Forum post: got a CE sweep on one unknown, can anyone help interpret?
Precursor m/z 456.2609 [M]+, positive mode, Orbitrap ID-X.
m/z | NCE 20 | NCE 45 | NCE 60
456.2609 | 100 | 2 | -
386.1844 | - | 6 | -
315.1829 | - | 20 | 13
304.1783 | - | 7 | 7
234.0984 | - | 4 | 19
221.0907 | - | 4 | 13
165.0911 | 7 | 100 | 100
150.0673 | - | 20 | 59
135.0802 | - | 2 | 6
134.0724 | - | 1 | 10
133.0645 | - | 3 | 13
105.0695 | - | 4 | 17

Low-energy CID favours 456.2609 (C24H34N5O4+), whereas high-energy CID favours 165.0911 (C10H13O2+).
Question: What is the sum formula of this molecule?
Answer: C24H34N5O4+
Question: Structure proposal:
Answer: COc1ccc(CC[N+]2=C3N=C4C(C(=O)N(CCC(C)C)C(=O)N4C)N3CCC2)cc1OC
